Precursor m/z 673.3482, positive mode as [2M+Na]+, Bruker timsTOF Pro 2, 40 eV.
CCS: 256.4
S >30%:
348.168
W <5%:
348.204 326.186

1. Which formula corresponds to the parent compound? C19H23N3O2
2. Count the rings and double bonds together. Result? 10
